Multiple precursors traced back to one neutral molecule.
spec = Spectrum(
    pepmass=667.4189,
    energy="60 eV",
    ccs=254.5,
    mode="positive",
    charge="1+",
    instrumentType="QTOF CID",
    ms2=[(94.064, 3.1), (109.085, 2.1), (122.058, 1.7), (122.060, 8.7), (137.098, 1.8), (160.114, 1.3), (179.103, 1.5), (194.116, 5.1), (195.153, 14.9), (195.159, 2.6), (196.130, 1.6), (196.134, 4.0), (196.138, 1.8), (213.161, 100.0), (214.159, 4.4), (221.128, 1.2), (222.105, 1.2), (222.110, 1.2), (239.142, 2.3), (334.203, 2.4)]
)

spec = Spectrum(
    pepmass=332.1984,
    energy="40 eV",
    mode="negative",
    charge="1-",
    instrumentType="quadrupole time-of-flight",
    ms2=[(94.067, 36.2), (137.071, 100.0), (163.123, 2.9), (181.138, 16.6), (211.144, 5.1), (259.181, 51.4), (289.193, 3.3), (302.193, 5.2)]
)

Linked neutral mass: 333.2058 from 667.4189 as [2M+H]+, 333.2057 from 332.1984 as [M-H]-
FORMULA	C18H27N3O3
FRAGMENTS	from the [2M+H]+ precursor, 213.161 C11H21N2O2+; 196.134 C11H18NO2+; 194.116 C11H16NO2+; 122.060 C7H8NO+; 94.064 C6H8N+
SMILES	Cc1cc(C)c(C(=O)N2CCC(CC3OCCC3C(N)=O)CC2)[nH]1
